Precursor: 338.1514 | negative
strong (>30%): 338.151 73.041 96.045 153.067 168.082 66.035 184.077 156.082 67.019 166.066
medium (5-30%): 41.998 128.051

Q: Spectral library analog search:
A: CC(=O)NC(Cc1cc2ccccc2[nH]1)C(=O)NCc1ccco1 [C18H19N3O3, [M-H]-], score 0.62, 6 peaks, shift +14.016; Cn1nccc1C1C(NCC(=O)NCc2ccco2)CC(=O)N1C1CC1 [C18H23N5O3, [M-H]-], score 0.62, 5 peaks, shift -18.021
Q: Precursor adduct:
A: [M-H]-
Q: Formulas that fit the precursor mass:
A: C19H21N3O3 (+1.1 ppm), C13H27Cl2N5O (-1.7 ppm), C17H23F2N3S (+1.8 ppm); 22 CHNOPSFCl formulas within 5 ppm
Q: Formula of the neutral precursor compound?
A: C19H21N3O3
Q: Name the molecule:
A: N-({[(furan-2-yl)methyl]carbamoyl}methyl)-4-(1H-indol-3-yl)butanamide
Q: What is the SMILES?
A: O=C(CCCc1c[nH]c2ccccc12)NCC(=O)NCc1ccco1
Q: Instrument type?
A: Orbitrap ID-X, MSn scans merged into one pseudo-MS2
Q: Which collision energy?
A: merged NCE 20/30/40/60
